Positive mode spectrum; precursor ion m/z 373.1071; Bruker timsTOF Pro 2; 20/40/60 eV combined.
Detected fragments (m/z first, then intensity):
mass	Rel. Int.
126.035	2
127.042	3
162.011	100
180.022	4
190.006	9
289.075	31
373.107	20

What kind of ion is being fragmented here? [M+H]+. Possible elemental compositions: C23H16O5 (+0.1 ppm), C18H17ClN4O3 (+2.4 ppm), C14H22ClFO8 (+3.0 ppm), C14H13FN10S (-8.4 ppm); 143 CHNOPSFCl formulas within 10 ppm. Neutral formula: C18H17ClN4O3. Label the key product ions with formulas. 289.075 C15H14ClN2O2+, 190.006 C10H5ClNO+, 162.011 C9H5ClN+, 127.042 C9H5N+. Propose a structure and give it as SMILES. COC1CC(c2nnc(C)o2)N(C(=O)c2ccc3ccc(Cl)cc3n2)C1.
